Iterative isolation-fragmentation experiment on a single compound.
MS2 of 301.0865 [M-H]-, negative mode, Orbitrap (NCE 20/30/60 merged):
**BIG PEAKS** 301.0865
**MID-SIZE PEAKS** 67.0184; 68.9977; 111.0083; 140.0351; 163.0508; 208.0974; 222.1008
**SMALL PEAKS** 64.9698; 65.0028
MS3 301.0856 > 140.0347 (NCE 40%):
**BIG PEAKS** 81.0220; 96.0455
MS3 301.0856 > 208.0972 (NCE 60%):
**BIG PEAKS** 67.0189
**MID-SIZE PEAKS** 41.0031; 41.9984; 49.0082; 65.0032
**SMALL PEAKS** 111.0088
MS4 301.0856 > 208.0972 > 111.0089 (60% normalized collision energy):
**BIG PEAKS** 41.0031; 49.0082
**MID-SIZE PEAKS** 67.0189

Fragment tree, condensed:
C12H17N2O5S- -(CH3NO2S)-> C11H14NO3-
Q: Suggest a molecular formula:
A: C12H18N2O5S
Q: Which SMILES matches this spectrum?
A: CCC1COCCN1C(=O)c1coc(S(=O)(=O)NC)c1
